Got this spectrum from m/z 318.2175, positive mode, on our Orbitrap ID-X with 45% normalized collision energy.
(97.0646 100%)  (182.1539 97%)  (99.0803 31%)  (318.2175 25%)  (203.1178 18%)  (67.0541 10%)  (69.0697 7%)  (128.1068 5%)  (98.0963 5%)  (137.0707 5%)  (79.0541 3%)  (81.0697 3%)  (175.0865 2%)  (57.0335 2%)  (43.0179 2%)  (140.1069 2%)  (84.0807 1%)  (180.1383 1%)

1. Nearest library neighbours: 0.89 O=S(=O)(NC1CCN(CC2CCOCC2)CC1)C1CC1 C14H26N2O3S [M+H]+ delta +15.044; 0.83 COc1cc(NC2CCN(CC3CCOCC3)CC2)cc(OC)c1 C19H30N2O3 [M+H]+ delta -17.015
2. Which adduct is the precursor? [M+H]+
3. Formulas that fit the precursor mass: C18H27N3O2 (-0.3 ppm), C13H28ClN7 (+2.4 ppm), C11H27N9S (-2.5 ppm), C15H28FN3O3 (-3.9 ppm); 7 CHNOPSFCl formulas within 5 ppm
4. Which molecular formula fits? C18H27N3O2
5. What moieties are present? tertiary amine; piperidine
6. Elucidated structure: O=c1ccc(C2CC2)nn1C1CCN(CC2CCOCC2)CC1
